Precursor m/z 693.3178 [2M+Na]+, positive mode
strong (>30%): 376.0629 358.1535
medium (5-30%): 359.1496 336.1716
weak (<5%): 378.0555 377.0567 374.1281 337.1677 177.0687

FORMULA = C20H21N3O2
FRAGMENTS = 358.1535 C20H21N3NaO2+
SMILES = COc1ccccc1-c1nnc(CNc2cccc3c2CCCC3)o1
INSTRUMENT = Bruker timsTOF Pro 2
COLLISION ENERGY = 20 eV
CCS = 250.6
